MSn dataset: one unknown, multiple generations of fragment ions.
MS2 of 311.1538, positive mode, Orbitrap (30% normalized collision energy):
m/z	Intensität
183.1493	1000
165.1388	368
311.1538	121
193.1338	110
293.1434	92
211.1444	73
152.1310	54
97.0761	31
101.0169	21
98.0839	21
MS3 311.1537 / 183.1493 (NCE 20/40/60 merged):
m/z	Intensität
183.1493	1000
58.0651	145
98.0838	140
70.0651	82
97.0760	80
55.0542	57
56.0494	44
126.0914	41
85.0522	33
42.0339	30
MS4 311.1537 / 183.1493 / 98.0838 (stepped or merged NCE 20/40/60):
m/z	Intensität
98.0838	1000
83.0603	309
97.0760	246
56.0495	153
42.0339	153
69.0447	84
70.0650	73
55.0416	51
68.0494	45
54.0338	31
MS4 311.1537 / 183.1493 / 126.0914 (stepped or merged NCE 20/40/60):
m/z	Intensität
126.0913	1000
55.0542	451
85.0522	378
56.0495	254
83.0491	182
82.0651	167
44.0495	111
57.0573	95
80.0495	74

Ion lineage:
C14H23N4O2S+, minus C4H4N2OS gives C10H19N2O+, minus C5H9O gives C5H10N2+
C14H23N4O2S+, minus C4H4N2OS gives C10H19N2O+, minus C3H7N gives C7H12NO+
{"adduct": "[M+H]+", "formula": "C14H22N4O2S", "smiles": "O=C(CN1CCN(CC(O)C2CC2)CC1)Nc1nccs1"}
